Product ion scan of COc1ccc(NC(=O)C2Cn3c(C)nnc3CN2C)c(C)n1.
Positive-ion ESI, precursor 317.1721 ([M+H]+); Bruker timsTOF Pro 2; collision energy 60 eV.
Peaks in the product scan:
above 30% of base peak: m/z 84.0565,96.0595,110.0722,124.0639,137.0716,151.0968
5-30%: m/z 83.0613,107.0371,110.0612,134.0718,139.0896,149.0829
Ion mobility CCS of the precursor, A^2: 179.2
